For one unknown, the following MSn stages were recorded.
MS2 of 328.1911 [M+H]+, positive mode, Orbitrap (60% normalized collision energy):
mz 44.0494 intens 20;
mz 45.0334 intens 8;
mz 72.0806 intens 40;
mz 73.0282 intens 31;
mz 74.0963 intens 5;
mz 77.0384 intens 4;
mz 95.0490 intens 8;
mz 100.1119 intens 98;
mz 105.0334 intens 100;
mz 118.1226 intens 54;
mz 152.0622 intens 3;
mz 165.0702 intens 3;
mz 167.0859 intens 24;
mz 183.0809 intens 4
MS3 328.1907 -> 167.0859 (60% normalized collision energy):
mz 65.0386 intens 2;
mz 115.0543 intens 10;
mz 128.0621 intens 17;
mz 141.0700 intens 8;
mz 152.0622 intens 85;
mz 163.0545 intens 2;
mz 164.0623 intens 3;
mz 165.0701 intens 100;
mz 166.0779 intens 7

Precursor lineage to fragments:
C20H26NO3+ -(C7H15NO3)-> C13H11+
Formula	C20H25NO3
Class	Benzenoids > Benzene and substituted derivatives > Diphenylmethanes
Name	Benactyzine
Smiles	CCN(CC)CCOC(=O)C(O)(c1ccccc1)c1ccccc1
